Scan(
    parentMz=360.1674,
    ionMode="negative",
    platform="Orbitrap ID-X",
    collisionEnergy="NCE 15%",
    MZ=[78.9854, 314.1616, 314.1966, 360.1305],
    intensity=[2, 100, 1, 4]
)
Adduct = [M+HCOO]-
Neutral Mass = 315.1695
Candidate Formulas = C12H26FNO7 (-0.4 ppm), C16H21N5O2 (-1.0 ppm), C15H25NO6 (+3.2 ppm), C13H27F2NO3S (+3.9 ppm); 12 CHNOPSFCl formulas within 5 ppm
Formula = C16H21N5O2
Rdbe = 9
Smiles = CC(C)C(NC(=O)C1CCCC(=O)N1)c1nnc2ccccn12
